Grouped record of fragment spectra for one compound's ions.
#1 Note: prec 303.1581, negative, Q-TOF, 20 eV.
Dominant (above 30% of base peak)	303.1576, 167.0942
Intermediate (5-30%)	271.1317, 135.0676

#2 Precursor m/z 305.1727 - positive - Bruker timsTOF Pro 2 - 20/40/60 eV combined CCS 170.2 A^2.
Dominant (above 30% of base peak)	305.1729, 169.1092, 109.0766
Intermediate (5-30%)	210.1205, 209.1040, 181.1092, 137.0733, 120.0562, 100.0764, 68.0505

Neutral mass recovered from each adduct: 304.1654 from 303.1581 as [M-H]-, 304.1654 from 305.1727 as [M+H]+.
{"formula": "C14H20N6O2", "fragments": "from the [M-H]- precursor, 271.1317 C13H15N6O-; 167.0942 C7H11N4O-; 135.0676 C6H7N4-", "smiles": "COC1CC(c2ncn[nH]2)N(C(=O)Cn2nc(C)cc2C)C1"}
